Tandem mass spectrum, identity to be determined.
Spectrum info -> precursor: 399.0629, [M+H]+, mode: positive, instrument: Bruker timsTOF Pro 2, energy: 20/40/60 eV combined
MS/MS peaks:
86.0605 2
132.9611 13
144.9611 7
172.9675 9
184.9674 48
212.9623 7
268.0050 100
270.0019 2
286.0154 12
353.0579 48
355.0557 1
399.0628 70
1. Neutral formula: C16H16Cl2N4O4
2. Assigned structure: CCc1nc(C(=O)N2CCOCC2C(=O)O)nn1-c1c(Cl)cccc1Cl
